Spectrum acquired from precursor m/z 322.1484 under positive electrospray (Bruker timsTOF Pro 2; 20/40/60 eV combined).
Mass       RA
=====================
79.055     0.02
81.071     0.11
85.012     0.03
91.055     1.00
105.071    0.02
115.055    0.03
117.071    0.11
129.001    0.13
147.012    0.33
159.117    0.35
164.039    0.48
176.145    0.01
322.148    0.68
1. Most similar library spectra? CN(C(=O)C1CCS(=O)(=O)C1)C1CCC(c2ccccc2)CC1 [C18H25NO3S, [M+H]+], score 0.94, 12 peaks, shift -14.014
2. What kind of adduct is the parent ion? [M+H]+
3. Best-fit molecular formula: C17H23NO3S
4. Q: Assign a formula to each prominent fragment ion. 164.039 C5H10NO3S+, 159.117 C12H15+, 91.055 C7H7+
5. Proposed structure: O=C(NC1CCC(c2ccccc2)CC1)C1CCS(=O)(=O)C1
